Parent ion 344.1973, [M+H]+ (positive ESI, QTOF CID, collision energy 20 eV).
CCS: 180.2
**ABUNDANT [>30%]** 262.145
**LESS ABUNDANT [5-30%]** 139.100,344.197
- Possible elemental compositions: C10H27FN7O3P (+0.9 ppm), C19H25N3O3 (+1.3 ppm), C16H26FN3O4 (-2.1 ppm), C14H31FNO5P (-6.9 ppm); 38 CHNOPSFCl formulas within 10 ppm
- Candidate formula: C19H25N3O3
- Assign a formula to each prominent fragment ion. 262.145 C15H20NO3+, 139.100 C8H13NO+
- Structure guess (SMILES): COc1ccccc1OCC(=O)N1CCCCC1Cn1cc(C)cn1
